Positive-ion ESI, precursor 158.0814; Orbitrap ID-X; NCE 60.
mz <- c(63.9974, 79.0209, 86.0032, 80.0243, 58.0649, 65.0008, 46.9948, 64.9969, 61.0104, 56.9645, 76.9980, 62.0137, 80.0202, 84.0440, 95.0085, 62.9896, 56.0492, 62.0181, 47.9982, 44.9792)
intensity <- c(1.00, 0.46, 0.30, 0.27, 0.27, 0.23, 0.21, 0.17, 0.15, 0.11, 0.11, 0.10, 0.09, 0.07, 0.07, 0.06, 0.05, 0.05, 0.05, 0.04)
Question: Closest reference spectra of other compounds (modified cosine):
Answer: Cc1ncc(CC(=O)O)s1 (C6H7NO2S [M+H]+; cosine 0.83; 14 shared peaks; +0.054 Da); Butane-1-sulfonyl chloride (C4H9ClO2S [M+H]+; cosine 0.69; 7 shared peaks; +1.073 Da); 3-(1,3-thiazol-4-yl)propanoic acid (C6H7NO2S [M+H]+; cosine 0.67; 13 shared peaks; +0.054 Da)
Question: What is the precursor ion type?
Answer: [M+H]+
Question: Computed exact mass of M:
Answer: 157.0739
Question: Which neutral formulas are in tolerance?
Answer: C7H11NO3 (+1.5 ppm)
Question: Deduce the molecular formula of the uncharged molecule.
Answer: C7H11NO3
Question: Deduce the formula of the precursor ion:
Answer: C7H12NO3+
Question: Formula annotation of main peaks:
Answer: 84.0440 C4H6NO+, 58.0649 C3H8N+, 56.0492 C3H6N+
Question: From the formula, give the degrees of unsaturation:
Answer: 3
Question: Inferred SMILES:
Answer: CCN1CC(C(=O)O)CC1=O
Question: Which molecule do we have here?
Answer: 1-ethyl-5-oxopyrrolidine-3-carboxylic acid
